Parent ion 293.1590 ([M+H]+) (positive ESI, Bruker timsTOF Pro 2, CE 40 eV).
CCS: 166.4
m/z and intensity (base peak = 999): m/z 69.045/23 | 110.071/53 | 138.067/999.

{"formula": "C12H19F3N4O", "precursor_ion": "C12H20F3N4O+", "fragments": "138.067 C6H8N3O+; 110.071 C5H8N3+", "rdbe": "4", "groups": "urea, pyrazole, trifluoromethyl", "smiles": "FC(F)(F)CN(CCCC)C(=O)Nc1cc(C)nn1C"}
